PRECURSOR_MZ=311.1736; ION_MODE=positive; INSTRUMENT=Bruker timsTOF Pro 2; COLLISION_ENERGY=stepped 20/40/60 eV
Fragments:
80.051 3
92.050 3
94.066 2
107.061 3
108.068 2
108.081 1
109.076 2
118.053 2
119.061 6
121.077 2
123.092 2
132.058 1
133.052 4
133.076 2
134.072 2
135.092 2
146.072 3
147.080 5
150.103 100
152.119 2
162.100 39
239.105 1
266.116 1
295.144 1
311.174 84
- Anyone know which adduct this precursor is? [M+H]+
- Which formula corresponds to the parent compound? C15H18N8
- SMILES: CN(C)c1ncnc2c1CN(c1ncnc3c1cnn3C)CC2
